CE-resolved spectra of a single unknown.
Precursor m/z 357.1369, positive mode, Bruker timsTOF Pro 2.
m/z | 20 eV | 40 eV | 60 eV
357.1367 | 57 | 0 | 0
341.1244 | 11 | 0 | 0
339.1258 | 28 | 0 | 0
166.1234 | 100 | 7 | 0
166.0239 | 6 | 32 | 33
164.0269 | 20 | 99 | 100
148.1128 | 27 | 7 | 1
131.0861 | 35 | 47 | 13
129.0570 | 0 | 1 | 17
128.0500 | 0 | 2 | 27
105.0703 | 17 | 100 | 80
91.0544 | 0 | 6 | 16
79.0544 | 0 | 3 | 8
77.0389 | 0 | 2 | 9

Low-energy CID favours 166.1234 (C10H16NO+), whereas high-energy CID favours 164.0269 (C9H7ClN+).
ADDUCT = [M+H]+
FORMULA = C20H21ClN2O2
SMILES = Cc1cccc(CC(CO)NC(=O)Cc2c[nH]c3ccc(Cl)cc23)c1
